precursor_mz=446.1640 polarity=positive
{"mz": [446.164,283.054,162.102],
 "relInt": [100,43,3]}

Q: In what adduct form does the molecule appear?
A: [M+H]+
Q: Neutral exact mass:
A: 445.1572
Q: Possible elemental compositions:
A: C14H27ClF2N7O3P (-0.5 ppm), C15H27Cl2F2N7O2 (-0.9 ppm), C24H23N5O2S (-1.2 ppm), C11H28ClF3N7O4P (-3.1 ppm), C21H24FN5O3S (-3.7 ppm); 101 CHNOPSFCl formulas within 5 ppm
Q: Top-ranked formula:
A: C24H23N5O2S
Q: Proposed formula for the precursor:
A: C24H24N5O2S+
Q: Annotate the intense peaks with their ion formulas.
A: 283.054 C15H11N2O2S+
Q: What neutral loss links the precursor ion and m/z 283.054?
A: C9H13N3
Q: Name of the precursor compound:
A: 1-({4-[4-(PYRIDIN-2-YL)PIPERAZINE-1-CARBONYL]PHENYL}METHYL)-1H,2H,3H-PYRIDO[2,3-B][1,4]THIAZIN-2-ONE
Q: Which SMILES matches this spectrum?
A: O=C(c1ccc(CN2C(=O)CSc3ncccc32)cc1)N1CCN(c2ccccn2)CC1
Q: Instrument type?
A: Orbitrap ID-X
Q: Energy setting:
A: NCE 20%
